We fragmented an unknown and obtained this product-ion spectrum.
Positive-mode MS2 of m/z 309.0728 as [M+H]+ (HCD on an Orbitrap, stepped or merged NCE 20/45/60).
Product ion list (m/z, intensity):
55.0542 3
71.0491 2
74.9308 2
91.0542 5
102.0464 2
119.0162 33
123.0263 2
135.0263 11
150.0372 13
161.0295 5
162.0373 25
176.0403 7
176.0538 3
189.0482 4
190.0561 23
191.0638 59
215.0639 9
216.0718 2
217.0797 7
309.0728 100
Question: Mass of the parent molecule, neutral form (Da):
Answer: 308.0653
Question: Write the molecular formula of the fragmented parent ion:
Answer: C14H17N2O2S2+
Question: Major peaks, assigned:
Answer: 191.0638 C10H11N2S+, 190.0561 C10H10N2S+, 162.0373 C9H8NS+, 150.0372 C8H8NS+, 119.0162 C4H7O2S+
Question: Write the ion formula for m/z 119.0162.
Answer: C4H7O2S+
Question: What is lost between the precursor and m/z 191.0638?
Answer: C4H6O2S
Question: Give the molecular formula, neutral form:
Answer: C14H16N2O2S2
Question: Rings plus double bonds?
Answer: 8
Question: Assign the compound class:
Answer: Organonitrogen compounds / Amines
Question: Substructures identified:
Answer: sulfone, benzene ring, thiazole
Question: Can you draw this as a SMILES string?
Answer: CN(c1nc(-c2ccccc2)cs1)C1CCS(=O)(=O)C1
